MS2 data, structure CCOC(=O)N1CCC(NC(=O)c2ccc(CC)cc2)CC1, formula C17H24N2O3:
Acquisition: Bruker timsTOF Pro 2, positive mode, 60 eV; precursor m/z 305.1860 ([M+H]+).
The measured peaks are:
77.0398=665
79.0557=843
84.0824=63
103.0551=823
105.0707=999
133.0666=782
